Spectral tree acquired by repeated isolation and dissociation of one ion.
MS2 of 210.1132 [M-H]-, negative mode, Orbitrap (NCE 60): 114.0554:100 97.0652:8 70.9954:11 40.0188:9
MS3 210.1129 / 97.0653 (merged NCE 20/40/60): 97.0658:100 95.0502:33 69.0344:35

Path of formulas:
C11H16NO3-, minus C5H7NO2 gives C6H9O-
Formula: C11H17NO3
Smiles: O=C(O)C1CCCN1C(=O)C1CCCC1
